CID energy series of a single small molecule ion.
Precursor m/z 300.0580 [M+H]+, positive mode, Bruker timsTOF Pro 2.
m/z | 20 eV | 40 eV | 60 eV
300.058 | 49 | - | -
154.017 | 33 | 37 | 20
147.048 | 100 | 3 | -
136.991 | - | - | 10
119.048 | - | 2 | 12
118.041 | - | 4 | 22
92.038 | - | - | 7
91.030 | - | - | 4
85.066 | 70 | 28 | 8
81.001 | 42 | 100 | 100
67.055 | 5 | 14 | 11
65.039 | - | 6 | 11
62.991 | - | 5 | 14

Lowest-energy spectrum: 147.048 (C6H11O2S+) on top. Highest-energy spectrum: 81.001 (CH5O2S+) on top.
{"fragments": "154.017 C6H5ClN3+; 147.048 C6H11O2S+; 118.041 C6H4N3+; 81.001 CH5O2S+; 67.055 C5H7+; 65.039 C5H5+; 62.991 CH3OS+", "formula": "C12H14ClN3O2S", "smiles": "CC(Nc1ncc(C#N)cc1Cl)C1(S(C)(=O)=O)CC1"}
